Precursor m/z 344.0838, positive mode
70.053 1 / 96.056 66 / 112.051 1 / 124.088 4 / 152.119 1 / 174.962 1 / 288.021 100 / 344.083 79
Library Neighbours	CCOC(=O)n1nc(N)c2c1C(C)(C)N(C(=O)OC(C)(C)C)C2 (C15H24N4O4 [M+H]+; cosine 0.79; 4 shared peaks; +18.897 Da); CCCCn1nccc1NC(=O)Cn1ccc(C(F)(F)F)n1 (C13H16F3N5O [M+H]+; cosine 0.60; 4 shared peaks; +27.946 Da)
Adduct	[M+H]+
Candidate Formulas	C14H18ClN3O3S (+2.3 ppm), C10H16F3N5OS2 (+4.9 ppm), C10H14N7O5P (-8.4 ppm), C17H11F6N (-8.9 ppm), C11H14ClN7O4 (-8.9 ppm); 96 CHNOPSFCl formulas within 10 ppm
Formula	C14H18ClN3O3S
Precursor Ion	C14H19ClN3O3S+
Rdbe	7
Smiles	Oc1cc(S(=O)(=O)Nc2cnn(C(C)CC)c2C)ccc1Cl
Instrument	Bruker timsTOF Pro 2
Collision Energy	20/40/60 eV combined
Ccs	178.6
